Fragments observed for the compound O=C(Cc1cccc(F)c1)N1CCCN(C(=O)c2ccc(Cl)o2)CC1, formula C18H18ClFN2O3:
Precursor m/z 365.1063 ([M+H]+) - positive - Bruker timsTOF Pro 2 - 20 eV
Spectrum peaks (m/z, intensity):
109.045: 0.03 C7H6F+, 127.087: 0.32 C6H11N2O+, 186.032: 0.05 C8H9ClNO2+, 229.074: 1.00 C10H14ClN2O2+, 263.119: 0.16 C14H16FN2O2+, 365.107: 0.57 C18H19ClFN2O3+
CCS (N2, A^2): 170.0
